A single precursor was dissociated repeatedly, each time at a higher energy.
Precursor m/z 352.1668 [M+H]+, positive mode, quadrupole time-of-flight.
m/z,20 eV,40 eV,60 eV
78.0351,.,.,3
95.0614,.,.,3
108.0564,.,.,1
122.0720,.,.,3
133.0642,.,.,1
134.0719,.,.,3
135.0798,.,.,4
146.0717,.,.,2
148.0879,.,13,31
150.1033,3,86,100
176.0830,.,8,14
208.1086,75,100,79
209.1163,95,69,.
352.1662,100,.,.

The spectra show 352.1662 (C20H22N3O3+) as the strongest signal at low energy, with 150.1033 (C8H12N3+) taking its place at high energy.
Dominant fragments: 208.1086 C10H14N3O2+; 176.0830 C9H10N3O+; 150.1033 C8H12N3+; 148.0879 C8H10N3+
What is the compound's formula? C20H21N3O3
Predicted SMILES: COC(=O)C1CCc2nnc(C(C)Oc3ccc4ccccc4c3)n2C1
